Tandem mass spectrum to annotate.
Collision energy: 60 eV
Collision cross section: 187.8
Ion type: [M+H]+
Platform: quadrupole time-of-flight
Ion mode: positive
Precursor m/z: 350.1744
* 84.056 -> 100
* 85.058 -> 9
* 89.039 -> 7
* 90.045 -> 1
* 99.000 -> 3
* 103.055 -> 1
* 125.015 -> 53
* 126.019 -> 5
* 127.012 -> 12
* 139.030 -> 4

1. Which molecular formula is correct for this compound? C17H24ClN5O
2. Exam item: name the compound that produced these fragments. 1-[1-(4-chlorophenyl)-3-methylbutyl]-3-methyl-3-[(1-methyl-1H-1,2,4-triazol-5-yl)methyl]urea
3. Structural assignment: n1cnc(CN(C)C(=O)NC(CC(C)C)c2ccc(Cl)cc2)n1C
